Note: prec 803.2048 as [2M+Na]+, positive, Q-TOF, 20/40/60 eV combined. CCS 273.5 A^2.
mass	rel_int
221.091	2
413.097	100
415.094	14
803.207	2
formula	C19H22N2O3S2
fragments	413.097 C19H22N2NaO3S2+
groups	amide; morpholine; thiophene
smiles	C1COCCN1C(=O)CCC(=O)N1CCc2sccc2C1c1cccs1
